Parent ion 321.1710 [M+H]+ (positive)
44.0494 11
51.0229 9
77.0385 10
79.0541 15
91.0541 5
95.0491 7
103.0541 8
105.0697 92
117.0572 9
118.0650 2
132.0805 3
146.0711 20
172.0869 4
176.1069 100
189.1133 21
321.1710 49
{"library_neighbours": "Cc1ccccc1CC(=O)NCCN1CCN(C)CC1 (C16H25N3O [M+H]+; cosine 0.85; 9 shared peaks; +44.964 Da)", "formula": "C19H20N4O", "smiles": "Cc1cccc(CC(=O)NCCn2ccc(-c3ccccn3)n2)c1", "instrument": "Orbitrap ID-X, MSn scans merged into one pseudo-MS2", "collision_energy": "merged NCE 20/30/40/60"}
